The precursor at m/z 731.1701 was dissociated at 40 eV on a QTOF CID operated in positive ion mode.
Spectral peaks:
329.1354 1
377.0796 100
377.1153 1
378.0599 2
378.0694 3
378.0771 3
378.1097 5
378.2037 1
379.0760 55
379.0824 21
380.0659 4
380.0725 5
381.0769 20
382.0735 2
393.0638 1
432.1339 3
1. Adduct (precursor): [2M+Na]+
2. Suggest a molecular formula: C17H20Cl2N2O2
3. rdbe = 8
